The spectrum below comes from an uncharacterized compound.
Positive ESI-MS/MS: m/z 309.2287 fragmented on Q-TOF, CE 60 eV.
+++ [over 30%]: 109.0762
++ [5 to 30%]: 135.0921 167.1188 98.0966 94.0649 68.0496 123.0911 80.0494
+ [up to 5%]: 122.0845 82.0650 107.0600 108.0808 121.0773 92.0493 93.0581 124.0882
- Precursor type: [M+H]+
- Elemental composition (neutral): C16H28N4O2
- Best-matching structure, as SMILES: COCCn1nc(C)c(CNC(=O)CN2CCC(C)C2)c1C
